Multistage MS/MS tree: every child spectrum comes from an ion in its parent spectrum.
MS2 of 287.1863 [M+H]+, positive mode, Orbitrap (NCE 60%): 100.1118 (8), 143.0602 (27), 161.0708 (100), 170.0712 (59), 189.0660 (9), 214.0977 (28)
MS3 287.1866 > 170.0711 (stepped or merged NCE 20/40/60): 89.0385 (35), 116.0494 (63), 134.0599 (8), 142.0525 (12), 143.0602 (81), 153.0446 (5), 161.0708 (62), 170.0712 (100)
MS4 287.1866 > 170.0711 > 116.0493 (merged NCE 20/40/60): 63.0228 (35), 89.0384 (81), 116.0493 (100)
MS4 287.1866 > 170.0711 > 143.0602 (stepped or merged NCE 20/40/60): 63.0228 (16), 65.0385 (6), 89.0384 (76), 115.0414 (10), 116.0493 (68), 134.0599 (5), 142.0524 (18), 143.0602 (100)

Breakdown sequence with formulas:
C16H23N4O+ -(C6H15NO)-> C10H8N3+ -(C2H2N2)-> C8H6N+
C16H23N4O+ -(C6H15NO)-> C10H8N3+ -(CHN)-> C9H7N2+
{"formula": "C16H22N4O", "name": "6-amino-N-(2-(diethylamino)ethyl)quinoline-2-carboxamide", "smiles": "CCN(CC)CCNC(=O)c1ccc2cc(N)ccc2n1"}
